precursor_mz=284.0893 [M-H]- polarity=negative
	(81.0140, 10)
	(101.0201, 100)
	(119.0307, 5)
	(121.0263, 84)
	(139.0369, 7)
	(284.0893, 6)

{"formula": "C14H14F3NO2", "fragments": "121.0263 C5H4F3-, 101.0201 C5H3F2-", "groups": "carboxylic acid, tertiary amine, benzene ring, piperidine, pyrrolidine, trifluoromethyl", "smiles": "FC(F)(F)C12CN(Cc3ccccc3)CC1(C(=O)O)C2", "instrument": "Orbitrap ID-X", "collision_energy": "30% (normalized)"}
